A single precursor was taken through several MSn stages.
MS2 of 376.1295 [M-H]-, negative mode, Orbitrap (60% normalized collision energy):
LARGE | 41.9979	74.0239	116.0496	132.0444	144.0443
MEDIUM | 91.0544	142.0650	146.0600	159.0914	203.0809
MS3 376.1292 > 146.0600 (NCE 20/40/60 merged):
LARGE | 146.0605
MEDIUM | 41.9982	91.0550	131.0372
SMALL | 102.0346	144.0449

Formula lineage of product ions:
C21H18N3O4- -(C12H10N2O3)-> C9H8NO-
Q: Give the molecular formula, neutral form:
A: C21H19N3O4
Q: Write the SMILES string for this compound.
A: O=C(CN1Cc2ccccc2C1=O)NC(Cc1c[nH]c2ccccc12)C(=O)O
